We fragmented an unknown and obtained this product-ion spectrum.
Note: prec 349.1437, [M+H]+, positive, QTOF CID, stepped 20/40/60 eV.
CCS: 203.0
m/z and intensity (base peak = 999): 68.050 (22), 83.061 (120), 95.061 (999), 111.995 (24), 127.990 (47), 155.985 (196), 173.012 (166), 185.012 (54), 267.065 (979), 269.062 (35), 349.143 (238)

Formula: C17H21ClN4O2
Groups: amide, pyridine, pyrazole, aryl chloride
Smiles: Cc1[nH]ncc1CNC(=O)c1cnc(OC2CCCCC2)c(Cl)c1
Name: 5-chloro-6-(cyclohexyloxy)-N-[(3-methyl-1H-pyrazol-4-yl)methyl]pyridine-3-carboxamide
